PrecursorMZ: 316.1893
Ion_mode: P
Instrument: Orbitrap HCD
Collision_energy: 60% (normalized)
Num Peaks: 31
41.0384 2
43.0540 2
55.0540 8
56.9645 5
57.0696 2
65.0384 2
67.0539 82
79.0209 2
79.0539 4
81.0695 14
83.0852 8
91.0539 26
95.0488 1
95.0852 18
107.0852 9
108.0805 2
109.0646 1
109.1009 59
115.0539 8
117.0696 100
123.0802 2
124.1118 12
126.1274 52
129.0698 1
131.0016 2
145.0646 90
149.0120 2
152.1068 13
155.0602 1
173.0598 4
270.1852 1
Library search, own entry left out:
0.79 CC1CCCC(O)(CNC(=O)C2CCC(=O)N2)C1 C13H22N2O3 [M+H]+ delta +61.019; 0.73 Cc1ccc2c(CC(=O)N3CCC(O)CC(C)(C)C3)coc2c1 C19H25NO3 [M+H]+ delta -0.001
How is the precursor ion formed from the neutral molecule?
[M+H]+
Anyone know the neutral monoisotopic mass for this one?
315.1834
Best-fit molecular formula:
C19H25NO3
Is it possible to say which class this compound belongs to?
Phenylpropanoids and polyketides > Phenylpropanoic acids
Can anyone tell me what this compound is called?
Mitiglinide
SMILES:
C12CCCCC1CN(C(=O)CC(Cc1ccccc1)C(=O)O)C2
